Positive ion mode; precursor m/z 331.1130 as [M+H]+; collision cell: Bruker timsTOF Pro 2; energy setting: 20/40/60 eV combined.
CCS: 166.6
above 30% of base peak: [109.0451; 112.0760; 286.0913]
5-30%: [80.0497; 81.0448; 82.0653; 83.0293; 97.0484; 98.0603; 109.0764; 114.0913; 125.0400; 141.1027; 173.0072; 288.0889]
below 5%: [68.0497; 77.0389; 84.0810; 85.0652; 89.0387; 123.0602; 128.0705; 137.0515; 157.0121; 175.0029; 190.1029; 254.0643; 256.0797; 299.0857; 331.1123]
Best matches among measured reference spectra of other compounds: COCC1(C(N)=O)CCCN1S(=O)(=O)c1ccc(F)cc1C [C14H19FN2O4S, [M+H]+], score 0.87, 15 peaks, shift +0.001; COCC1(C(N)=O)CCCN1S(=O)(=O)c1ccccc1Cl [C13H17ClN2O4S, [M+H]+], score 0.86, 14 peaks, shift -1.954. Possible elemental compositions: C9H23ClN6OS2 (-1.8 ppm), C14H19FN2O4S (+2.3 ppm), C11H18ClF3N4O2 (-4.0 ppm); 74 CHNOPSFCl formulas within 10 ppm. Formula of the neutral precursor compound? C14H19FN2O4S. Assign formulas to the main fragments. 286.0913 C13H17FNO3S+, 112.0760 C6H10NO+, 109.0451 C7H6F+. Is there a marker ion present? 109.0451 = fluorobenzyl. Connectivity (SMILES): c1c(C)ccc(S(=O)(=O)N2CCCC2(COC)C(N)=O)c1F.
